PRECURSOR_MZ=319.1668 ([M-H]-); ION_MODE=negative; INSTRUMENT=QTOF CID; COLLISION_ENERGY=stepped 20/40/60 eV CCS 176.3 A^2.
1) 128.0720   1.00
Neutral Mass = 320.1736
Formula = C17H24N2O4
Fragments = 128.0720 C6H10NO2-
Rdbe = 7
Groups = carboxylic acid; methoxy; urea; benzene ring; piperidine
Smiles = C(c1ccccc1)C(COC)NC(=O)N1CCCC(C(=O)O)C1
